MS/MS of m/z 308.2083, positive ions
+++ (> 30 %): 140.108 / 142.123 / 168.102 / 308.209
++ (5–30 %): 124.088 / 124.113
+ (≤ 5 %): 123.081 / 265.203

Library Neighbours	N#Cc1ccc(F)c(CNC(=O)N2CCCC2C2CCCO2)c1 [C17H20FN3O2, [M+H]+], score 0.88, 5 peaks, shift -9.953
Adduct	[M+H]+
Neutral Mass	307.2008
Candidate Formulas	C15H25N5O2 (+0.6 ppm), C10H26ClN9 (+3.4 ppm), C13H30N3O3P (-4.7 ppm), C14H29NO6 (+5.0 ppm); 9 CHNOPSFCl formulas within 10 ppm
Formula	C15H25N5O2
Fragments	168.102 C9H14NO2+; 142.123 C8H16NO+; 140.108 C8H14NO+; 124.113 C8H14N+; 124.088 C6H10N3+
Smiles	CCn1nc(C)c(CNC(=O)N2CCCC2C2CCCO2)n1
Name	N-[(2-ethyl-5-methyl-2H-1,2,3-triazol-4-yl)methyl]-2-(oxolan-2-yl)pyrrolidine-1-carboxamide
Instrument	Bruker timsTOF Pro 2
Collision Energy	20 eV
Ccs	173.4
